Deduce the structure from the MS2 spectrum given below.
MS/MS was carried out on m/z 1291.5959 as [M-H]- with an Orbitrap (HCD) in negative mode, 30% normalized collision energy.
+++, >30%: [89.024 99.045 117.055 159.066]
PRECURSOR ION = C61H95O29-
FRAGMENTS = 159.066 C7H11O4-, 117.055 C5H9O3-, 99.045 C5H7O2-, 89.024 C3H5O3-
FORMULA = C61H96O29
CLASS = Lipids and lipid-like molecules > Prenol lipids > Terpene glycosides
SMILES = CCC(C)(OC(C)=O)C(=O)OC1C(OC(C)=O)C2(CO)C(CC1(C)C)C1=CCC3C4(C)CCC(OC5OC(C(=O)O)C(O)C(OC6OCC(O)C(OC7OCC(O)C(O)C7O)C6O)C5OC5OC(CO)C(O)C(O)C5O)C(C)(C)C4CCC3(C)C1(C)C(O)C2O
